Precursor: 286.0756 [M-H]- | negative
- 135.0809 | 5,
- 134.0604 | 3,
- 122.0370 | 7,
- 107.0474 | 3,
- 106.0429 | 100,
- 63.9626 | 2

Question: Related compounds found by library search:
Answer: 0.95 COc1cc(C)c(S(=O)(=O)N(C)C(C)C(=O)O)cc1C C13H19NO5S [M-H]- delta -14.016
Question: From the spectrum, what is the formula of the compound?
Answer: C12H17NO5S
Question: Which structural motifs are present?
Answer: carboxylic acid, sulfonamide, benzene ring
Question: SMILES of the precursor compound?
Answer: O=S(=O)(c1ccc(OCC)cc1C)N(C)CC(=O)O
Question: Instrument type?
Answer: Bruker timsTOF Pro 2
Question: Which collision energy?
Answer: 60 eV
Question: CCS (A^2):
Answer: 169.0
